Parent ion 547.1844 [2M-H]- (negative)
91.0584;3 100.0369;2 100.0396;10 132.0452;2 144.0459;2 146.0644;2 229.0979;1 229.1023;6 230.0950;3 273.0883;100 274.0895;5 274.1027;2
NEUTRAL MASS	274.0954
FORMULA	C14H14N2O4
SMILES	O=C(CN1Cc2ccccc2C1=O)NC1(C(=O)O)CC1
INSTRUMENT	Bruker timsTOF Pro 2
COLLISION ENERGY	20/40/60 eV combined
CCS	220.8
